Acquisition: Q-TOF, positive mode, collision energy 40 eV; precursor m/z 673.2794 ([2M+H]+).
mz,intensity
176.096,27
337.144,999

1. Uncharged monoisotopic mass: 336.1368
2. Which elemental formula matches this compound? C14H20N6O2S
3. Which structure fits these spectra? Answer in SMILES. Cc1cc(N2CC(S(=O)(=O)NC3CCCC3)C2)n2ncnc2n1
